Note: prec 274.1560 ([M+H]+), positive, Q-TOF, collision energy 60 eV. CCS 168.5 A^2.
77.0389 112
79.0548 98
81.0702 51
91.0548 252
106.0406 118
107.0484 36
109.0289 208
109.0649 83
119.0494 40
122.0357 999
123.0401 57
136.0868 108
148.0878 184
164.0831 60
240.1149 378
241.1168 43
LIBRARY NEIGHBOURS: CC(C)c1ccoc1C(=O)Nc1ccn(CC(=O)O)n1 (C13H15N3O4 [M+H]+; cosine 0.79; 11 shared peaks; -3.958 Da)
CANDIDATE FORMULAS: C15H19N3O2 (+3.6 ppm), C10H20ClN7 (+6.8 ppm), C8H16FN9O (+9.3 ppm); 14 CHNOPSFCl formulas within 10 ppm
FORMULA: C15H19N3O2
FRAGMENTS: 240.1149 C14H14N3O+, 148.0878 C8H10N3+, 122.0357 C5H4N3O+, 106.0406 C5H4N3+, 91.0548 C7H7+
GROUPS: amide, furan, pyrazole
SMILES: CC(C)c1ccoc1C(=O)Nc1cc2n(n1)CCCC2
NAME: 3-(propan-2-yl)-N-{4H,5H,6H,7H-pyrazolo[1,5-a]pyridin-2-yl}furan-2-carboxamide
